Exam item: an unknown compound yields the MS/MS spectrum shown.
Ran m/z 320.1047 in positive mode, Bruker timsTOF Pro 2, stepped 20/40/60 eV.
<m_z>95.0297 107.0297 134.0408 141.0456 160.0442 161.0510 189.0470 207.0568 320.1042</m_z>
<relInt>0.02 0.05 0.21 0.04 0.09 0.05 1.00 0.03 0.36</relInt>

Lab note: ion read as [M+H]+, so M = 320.1047 - 1.0073 = 319.0974 Da.
Elemental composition C15H14FN3O4 (+1.8 ppm, RDBE 10), picked from 60 formulas within 10 ppm.
Peak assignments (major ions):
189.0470 C10H6FN2O+, loss of C5H9NO3
161.0510 C9H6FN2+, loss of C6H9NO4
160.0442 C9H5FN2+, loss of C6H10NO4
Compound: c1cc(F)ccc1-n1ccc(C(=O)N2CCC(O)(C(=O)O)C2)n1; Formula: C15H14FN3O4
